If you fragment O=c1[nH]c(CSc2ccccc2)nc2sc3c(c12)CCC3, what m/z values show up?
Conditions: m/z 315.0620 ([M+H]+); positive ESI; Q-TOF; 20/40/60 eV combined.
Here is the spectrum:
205.044	100
178.033	35
315.062	25
122.009	8
163.033	8
136.022	5
164.017	4
162.037	4
160.022	3
165.025	3
150.038	3
180.030	2
121.011	2
166.032	2
130.053	2
CCS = 169.4
